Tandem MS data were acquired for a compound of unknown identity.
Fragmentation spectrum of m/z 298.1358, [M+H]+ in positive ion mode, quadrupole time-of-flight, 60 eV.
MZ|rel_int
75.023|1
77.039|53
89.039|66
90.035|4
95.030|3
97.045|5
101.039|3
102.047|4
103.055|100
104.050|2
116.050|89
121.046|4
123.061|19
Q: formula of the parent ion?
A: C17H17FN3O+
Q: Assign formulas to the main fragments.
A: 123.061 C8H8F+; 121.046 C8H6F+; 103.055 C8H7+; 97.045 C6H6F+
Q: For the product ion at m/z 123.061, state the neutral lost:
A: C9H9N3O
Q: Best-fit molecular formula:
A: C17H16FN3O
Q: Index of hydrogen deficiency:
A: 11
Q: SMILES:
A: N#Cc1ccc(CNC(=O)NCCc2cccc(F)c2)cc1
